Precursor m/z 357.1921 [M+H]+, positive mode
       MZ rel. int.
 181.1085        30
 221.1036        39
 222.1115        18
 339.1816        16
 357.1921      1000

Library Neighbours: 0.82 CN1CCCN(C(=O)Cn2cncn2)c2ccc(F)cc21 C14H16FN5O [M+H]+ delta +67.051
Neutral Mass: 356.1848
Formula: C19H24N4O3
Fragments: 221.1036 C10H13N4O2+; 181.1085 C8H13N4O+
Rdbe: 10
Smiles: CC(C)c1ccc(OCC(=O)Nc2cc(N3CCOCC3)ncn2)cc1
Instrument: Orbitrap ID-X
Collision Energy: NCE 20%
